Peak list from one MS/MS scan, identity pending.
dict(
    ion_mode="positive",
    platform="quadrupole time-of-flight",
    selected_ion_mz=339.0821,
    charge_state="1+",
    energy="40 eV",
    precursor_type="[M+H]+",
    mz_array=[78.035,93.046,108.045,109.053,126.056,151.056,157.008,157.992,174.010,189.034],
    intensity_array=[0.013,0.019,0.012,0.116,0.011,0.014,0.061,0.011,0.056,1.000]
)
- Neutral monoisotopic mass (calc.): 338.0737
- Which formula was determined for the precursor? C15H16FN2O4S+
- Identify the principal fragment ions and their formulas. 109.053 C6H7NO+
- Interpret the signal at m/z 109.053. C6H7NO+
- To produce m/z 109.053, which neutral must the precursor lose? C9H9FNO3S
- State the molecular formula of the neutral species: C15H15FN2O4S
- What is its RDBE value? 9
- Can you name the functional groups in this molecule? methoxy; sulfonamide; benzene ring; pyridine; aryl fluoride
- Connectivity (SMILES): COc1ccc(S(=O)(=O)NC2CCOc3ccc(F)cc32)cn1
